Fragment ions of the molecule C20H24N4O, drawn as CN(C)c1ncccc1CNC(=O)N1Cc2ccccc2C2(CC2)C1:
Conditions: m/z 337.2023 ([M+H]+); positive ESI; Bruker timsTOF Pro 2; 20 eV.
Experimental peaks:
Product m/z | 123.0924 | 135.0921 | 160.1128 | 178.0985 | 186.0920 | 337.2027
height | 17 | 20 | 12 | 100 | 3 | 7
ion | C7H11N2+ | C8H11N2+ | C11H14N+ | C9H12N3O+ | C12H12NO+ | C20H25N4O+
